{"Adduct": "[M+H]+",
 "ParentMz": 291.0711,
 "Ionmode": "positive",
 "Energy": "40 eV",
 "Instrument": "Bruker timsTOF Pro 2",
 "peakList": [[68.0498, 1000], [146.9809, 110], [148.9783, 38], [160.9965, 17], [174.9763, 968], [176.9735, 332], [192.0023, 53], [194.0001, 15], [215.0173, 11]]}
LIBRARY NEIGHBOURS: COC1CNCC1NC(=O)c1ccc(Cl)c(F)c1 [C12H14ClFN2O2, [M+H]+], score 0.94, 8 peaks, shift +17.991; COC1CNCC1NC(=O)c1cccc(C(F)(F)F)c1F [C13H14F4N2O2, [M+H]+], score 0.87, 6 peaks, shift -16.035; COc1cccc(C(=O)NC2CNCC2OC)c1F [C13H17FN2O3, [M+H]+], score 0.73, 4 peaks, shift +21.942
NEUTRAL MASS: 290.0634
FORMULA: C12H13ClF2N2O2
FRAGMENTS: 174.9763 C7H2ClF2O+; 146.9809 C6H2ClF2+; 68.0498 C4H6N+
SMILES: COC1CNCC1NC(=O)c1cc(F)c(F)cc1Cl
